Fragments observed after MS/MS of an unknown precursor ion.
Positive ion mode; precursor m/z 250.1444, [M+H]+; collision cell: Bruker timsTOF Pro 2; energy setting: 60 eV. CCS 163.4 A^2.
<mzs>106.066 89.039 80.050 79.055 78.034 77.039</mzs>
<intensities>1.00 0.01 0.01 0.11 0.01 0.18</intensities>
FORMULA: C14H19NO3
SMILES: COC(=O)Cc1ccc(NC(=O)CC(C)C)cc1
NAME: methyl 2-[4-(3-methylbutanamido)phenyl]acetate
